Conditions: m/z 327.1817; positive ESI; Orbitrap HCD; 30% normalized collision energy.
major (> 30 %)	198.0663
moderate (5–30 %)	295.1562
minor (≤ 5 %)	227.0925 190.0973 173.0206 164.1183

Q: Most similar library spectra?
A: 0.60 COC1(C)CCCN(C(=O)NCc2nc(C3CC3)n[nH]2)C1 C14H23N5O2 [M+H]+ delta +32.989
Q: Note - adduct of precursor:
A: [M+H]+
Q: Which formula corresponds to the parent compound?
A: C18H22N4O2
Q: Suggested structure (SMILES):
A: COC1(C)CCN(C(=O)c2cccc(Nc3cnccn3)c2)CC1
